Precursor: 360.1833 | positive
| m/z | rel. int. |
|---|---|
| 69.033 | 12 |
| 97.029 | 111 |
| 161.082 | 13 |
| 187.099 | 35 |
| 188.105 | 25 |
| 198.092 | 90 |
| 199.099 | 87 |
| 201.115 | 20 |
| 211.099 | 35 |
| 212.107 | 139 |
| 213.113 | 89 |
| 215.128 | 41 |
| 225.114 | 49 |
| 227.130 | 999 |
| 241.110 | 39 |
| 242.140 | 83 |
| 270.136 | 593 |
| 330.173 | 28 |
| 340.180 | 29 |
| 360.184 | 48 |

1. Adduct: [M+H]+
2. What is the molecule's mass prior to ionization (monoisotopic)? 359.1758
3. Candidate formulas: C9H24F2N9O2P (+0.4 ppm), C18H22FN5O2 (+0.8 ppm), C13H25N7O3S (+5.7 ppm), C14H28ClF2N3O3 (-7.5 ppm); 49 CHNOPSFCl formulas within 10 ppm
4. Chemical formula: C18H22FN5O2
5. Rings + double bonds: 10
6. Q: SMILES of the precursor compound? O=C(N1CCC(c2nccc(-c3cnn(C)c3)n2)CC1)C1(F)CCOC1
7. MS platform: Bruker timsTOF Pro 2
8. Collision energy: 40 eV
9. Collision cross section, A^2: 183.8
